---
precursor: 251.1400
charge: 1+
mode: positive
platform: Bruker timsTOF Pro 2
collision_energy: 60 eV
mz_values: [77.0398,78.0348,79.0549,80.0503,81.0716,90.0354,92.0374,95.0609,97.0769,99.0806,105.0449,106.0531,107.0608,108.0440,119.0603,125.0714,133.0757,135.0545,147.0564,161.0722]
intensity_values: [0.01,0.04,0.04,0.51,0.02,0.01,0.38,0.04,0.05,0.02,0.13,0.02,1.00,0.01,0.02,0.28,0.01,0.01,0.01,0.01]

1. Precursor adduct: [M+H]+
2. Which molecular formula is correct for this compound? C13H18N2O3
3. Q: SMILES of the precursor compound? c1cc(C)nc(O)c1NC(=O)C1CCCOC1C
